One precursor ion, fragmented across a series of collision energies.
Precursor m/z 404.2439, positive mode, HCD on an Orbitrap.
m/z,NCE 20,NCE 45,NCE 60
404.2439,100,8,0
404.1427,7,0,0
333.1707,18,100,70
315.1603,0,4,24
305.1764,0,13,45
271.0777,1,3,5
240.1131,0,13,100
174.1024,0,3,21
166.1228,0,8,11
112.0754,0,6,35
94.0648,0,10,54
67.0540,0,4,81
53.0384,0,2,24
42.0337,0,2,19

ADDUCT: [M+H]+
FRAGMENTS: 333.1707 C20H21N4O+, 315.1603 C20H19N4+, 305.1764 C19H21N4+, 166.1228 C10H16NO+, 112.0754 C6H10NO+, 94.0648 C6H8N+, 67.0540 C5H7+, 53.0384 C4H5+
FORMULA: C24H29N5O
SMILES: N1(c2nccn3nc(-c4ccc(C)cc4C)cc23)CCCC(C(=O)NCC2CC2)C1
